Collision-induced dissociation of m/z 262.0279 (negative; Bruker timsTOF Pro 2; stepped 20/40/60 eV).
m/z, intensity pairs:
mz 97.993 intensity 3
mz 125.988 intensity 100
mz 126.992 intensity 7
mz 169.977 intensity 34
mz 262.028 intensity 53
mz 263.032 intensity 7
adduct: [M-H]-
formula: C13H10ClNO3
groups: ester; phenol; benzene ring; pyridine; aryl chloride
smiles: O=C(OCc1ccccn1)c1ccc(O)c(Cl)c1
